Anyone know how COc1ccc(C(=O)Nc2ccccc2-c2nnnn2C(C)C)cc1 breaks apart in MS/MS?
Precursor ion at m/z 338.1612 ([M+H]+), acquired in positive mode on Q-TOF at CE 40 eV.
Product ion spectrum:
- Abundant, > 30 %: 135.045 [C8H7O2+]
- Less abundant, 5–30 %: 107.050 [C7H7O+] 77.039 [C6H5+]
- Low abundance, ≤ 5 %: 92.026
